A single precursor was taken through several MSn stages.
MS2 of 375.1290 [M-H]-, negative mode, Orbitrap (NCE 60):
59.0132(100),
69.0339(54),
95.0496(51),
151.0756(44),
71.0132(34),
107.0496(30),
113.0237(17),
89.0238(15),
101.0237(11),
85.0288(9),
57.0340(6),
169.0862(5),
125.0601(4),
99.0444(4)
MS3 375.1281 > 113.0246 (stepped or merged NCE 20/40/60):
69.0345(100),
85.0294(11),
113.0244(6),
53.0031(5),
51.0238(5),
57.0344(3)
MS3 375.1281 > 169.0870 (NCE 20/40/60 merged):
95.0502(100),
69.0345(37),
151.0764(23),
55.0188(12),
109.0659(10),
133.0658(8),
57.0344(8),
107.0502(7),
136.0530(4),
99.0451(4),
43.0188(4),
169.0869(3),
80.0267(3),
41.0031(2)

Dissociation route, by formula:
C16H23O10- -(C11H18O7)-> C5H5O3-
C16H23O10- -(C7H10O7)-> C9H13O3-
- Composition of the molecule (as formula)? C16H24O10
- Putative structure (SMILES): CC1C(O)CC2C(C(=O)O)=COC(OC3OC(CO)C(O)C(O)C3O)C21
- What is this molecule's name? 8-Epiloganic acid
